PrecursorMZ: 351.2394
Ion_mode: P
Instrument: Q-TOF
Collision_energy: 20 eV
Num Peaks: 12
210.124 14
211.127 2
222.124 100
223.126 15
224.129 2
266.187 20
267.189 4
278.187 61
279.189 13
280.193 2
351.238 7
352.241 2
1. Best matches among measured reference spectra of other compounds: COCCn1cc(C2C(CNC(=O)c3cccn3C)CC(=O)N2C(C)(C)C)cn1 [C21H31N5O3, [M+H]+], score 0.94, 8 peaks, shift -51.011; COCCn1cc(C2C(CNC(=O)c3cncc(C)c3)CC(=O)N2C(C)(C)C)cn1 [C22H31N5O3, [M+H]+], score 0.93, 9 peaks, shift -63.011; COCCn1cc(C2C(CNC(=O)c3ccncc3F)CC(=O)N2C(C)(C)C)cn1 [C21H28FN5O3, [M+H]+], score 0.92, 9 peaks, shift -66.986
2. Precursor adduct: [M+H]+
3. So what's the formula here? C18H30N4O3
4. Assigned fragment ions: 278.187 C15H24N3O2+, 266.187 C14H24N3O2+, 222.124 C11H16N3O2+, 210.124 C10H16N3O2+
5. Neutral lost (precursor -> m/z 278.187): C3H7NO
6. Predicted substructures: amide, lactam, methoxy, pyrazole
7. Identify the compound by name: N-{[(2R,3S)-1-tert-butyl-2-[1-(2-methoxyethyl)-1H-pyrazol-4-yl]-5-oxopyrrolidin-3-yl]methyl}propanamide
8. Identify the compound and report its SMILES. CCC(=O)NCC1CC(=O)N(C(C)(C)C)C1c1cnn(CCOC)c1
